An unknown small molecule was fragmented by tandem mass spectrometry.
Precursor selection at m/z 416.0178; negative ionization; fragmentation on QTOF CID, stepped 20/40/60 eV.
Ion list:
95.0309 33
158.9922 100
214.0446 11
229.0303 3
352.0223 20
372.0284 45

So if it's [M-H]-, the molecule itself is 416.0178 + 1.0073 = 417.0251 Da.
Formula: C18H12FN3O4S2, -0.6 ppm, RDBE 14 (one of 258 candidates at 10 ppm).
So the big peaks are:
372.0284 C17H11FN3O2S2-, loss of carbon dioxide (CO2)
352.0223 C17H10N3O2S2-, loss of CHFO2
214.0446 C11H8N3S-, loss of C7H3FO4S
158.9922 C6H4FO2S-, loss of C12H7N3O2S
95.0309 C6H4F-, loss of C12H7N3O4S2
Annotated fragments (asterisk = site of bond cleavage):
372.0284 *c1cc(S(=O)(=O)Nc2ccc(-c3cn4ccsc4n3)cc2)ccc1F
352.0223 *c1ccc(S(=O)(=O)Nc2ccc(-c3cn4ccsc4n3)cc2)cc1*
214.0446 *Nc1ccc(-c2cn3ccsc3n2)cc1
158.9922 *c1cc(S(*)(=O)=O)ccc1F
Thus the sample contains 2-fluoro-5-[(4-{imidazo[2,1-b][1,3]thiazol-6-yl}phenyl)sulfamoyl]benzoic acid (C18H12FN3O4S2), drawn as O=C(O)c1cc(S(=O)(=O)Nc2ccc(-c3cn4ccsc4n3)cc2)ccc1F.
